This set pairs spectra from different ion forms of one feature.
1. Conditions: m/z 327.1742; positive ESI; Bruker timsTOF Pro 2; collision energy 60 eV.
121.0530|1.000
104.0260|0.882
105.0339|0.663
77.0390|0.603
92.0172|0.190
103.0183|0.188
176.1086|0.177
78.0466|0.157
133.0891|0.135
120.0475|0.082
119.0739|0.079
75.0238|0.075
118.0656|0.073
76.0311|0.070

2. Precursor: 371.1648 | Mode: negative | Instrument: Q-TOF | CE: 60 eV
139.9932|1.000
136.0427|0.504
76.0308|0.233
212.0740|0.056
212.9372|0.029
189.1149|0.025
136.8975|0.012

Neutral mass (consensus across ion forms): 326.1669 from 327.1742 as [M+H]+, 326.1666 from 371.1648 as [M+HCOO]-
{"formula": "C16H26N2O3S", "fragments": "from the [M+HCOO]- precursor, 212.0740 C10H14NO2S-, 139.9932 C6H4O2S-, 136.0427 C4H10NO2S-, 76.0308 C6H4-", "smiles": "CCN(CC)S(=O)(=O)c1ccc(C(=O)NC(C)(C)CC)cc1", "name": "4-(diethylsulfamoyl)-N-(2-methylbutan-2-yl)benzamide"}
